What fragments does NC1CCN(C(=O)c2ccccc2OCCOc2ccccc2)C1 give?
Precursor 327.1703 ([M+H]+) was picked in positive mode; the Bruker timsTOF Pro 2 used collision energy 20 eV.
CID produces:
tall (over 30%):
241.0864 [C15H13O3+]; 327.1710 [C19H23N2O3+]
medium (5 to 30%):
95.0500 [C6H7O+]; 119.0500 [C8H7O+]; 123.0453 [C7H7O2+]
short (up to 5%):
147.0449 [C9H7O2+]
Ion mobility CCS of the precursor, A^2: 177.2
